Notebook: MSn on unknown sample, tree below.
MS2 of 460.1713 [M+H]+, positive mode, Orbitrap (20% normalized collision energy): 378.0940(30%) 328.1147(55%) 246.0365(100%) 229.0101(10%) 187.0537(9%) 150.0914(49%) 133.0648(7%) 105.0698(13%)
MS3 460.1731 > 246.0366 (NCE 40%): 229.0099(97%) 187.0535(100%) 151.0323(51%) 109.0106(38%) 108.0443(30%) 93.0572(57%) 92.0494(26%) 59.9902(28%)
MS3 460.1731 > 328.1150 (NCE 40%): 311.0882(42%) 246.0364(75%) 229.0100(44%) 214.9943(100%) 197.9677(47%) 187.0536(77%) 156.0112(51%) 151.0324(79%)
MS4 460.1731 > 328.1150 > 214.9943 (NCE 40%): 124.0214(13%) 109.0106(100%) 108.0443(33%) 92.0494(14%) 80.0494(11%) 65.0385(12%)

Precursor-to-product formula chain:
C23H30N3O3S2+ -(C15H18O)-> C8H12N3O2S2+
C23H30N3O3S2+ -(C9H8O)-> C14H22N3O2S2+ -(C7H15N)-> C7H7N2O2S2+
Question: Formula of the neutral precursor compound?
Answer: C23H29N3O3S2
Question: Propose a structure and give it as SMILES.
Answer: CN(C1CCCCC1)S(=O)(=O)c1ccc(NC(=S)NC(=O)CCc2ccccc2)cc1
Question: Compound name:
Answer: N-({4-[cyclohexyl(methyl)sulfamoyl]phenyl}carbamothioyl)-3-phenylpropanamide
